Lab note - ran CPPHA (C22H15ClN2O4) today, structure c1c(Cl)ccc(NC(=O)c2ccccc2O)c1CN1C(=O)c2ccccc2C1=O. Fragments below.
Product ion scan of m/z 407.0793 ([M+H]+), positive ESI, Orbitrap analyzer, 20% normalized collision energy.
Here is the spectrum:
- abundant [>30%]: 121.028 [C7H5O2+]
- less abundant [5-30%]: 287.059 [C15H12ClN2O2+], 140.026 [C7H7ClN+]
